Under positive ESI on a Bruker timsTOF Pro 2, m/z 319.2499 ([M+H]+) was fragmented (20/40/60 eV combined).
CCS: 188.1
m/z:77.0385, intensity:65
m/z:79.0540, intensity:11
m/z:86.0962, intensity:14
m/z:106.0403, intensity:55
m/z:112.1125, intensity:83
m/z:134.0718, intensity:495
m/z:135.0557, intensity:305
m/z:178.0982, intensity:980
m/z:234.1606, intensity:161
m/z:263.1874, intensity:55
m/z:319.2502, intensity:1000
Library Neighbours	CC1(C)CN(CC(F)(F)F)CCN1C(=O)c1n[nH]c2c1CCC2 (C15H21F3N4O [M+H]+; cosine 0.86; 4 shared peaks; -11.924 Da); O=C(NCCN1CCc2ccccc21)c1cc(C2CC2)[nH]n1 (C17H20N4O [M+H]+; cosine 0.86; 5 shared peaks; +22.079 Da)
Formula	C18H30N4O
Name	1-tert-butyl-3-cyclopropyl-N-[2-(piperidin-1-yl)ethyl]-1H-pyrazole-5-carboxamide
Smiles	CC(C)(C)n1nc(C2CC2)cc1C(=O)NCCN1CCCCC1
